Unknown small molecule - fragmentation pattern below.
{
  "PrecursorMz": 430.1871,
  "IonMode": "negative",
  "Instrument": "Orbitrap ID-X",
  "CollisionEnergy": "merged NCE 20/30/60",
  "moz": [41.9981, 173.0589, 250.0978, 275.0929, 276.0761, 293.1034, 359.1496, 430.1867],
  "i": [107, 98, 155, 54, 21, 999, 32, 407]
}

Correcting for [M-H]-, the parent compound comes out at 430.1871 + 1.0073 = 431.1944 Da.
58 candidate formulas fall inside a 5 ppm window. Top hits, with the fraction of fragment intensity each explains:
C18H26N9O2P -0.8 ppm, 100%
C19H26ClN9O -1.2 ppm, 96%
C22H24F3N5O +2.5 ppm, 100%
C24H25N5O3 -3.2 ppm, 100%
Result: C24H25N5O3 (-3.2 ppm, RDBE 15). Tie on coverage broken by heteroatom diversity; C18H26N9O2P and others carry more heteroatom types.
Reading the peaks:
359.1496 C21H19N4O2-, loss of C3H5NO
293.1034 C16H13N4O2-, loss of C8H11NO
275.0929 C16H11N4O-, loss of C8H13NO2
250.0978 C15H12N3O-, loss of C9H12N2O2
173.0589 C9H7N3O-, loss of C15H17N2O2
41.9981 CNO-, loss of C23H24N4O2; cyanate
The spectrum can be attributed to Btk inhibitor 2, C24H25N5O3, C=CC(=O)N1CCCC(n2nc(-c3ccc(Oc4ccccc4)cc3)c(C(N)=O)c2N)C1.
